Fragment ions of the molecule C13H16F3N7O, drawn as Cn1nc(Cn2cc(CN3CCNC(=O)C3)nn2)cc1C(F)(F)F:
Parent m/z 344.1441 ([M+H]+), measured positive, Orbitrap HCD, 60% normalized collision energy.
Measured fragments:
mz,abundance
44.0496,33
56.0495,20
68.9947,22
72.0444,55
85.0761,47
101.0710,53
110.0213,95
116.0307,24
119.0604,25
120.0683,44
141.0260,37
149.0510,22
161.0321,25
163.0479,1000
169.0573,41
175.0480,24
176.0561,47
181.0585,417
189.0635,64
196.0681,21
